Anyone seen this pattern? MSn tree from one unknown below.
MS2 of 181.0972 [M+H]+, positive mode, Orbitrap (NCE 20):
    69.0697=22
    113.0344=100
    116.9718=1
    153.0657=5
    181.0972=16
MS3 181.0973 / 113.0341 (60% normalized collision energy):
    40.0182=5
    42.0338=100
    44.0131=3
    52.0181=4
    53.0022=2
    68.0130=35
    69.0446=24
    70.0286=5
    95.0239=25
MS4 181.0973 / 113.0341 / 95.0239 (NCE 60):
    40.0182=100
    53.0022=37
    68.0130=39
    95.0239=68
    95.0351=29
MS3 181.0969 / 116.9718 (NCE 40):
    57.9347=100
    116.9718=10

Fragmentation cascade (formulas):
C9H13N2O2+, minus C5H8 gives C4H5N2O2+, minus H2O gives C4H3N2O+
Q: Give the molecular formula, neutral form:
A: C9H12N2O2
Q: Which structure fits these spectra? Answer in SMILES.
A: n1cc(C(=O)O)cn1C1CCCC1
